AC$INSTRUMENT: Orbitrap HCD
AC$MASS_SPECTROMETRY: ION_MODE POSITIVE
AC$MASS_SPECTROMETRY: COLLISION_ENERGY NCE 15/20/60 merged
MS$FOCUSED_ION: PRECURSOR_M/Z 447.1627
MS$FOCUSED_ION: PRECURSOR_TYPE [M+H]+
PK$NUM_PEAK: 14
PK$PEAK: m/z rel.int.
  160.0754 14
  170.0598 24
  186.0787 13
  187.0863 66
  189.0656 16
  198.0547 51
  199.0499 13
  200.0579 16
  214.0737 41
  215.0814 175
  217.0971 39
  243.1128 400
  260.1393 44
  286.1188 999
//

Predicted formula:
C22H21F3N4O3
Notes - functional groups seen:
urea, benzene ring, trifluoromethyl
Which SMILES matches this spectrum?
n1(CCNC(=O)Nc2ccc(C(F)(F)F)cc2)nc(-c2ccc(OCC)cc2)ccc1=O
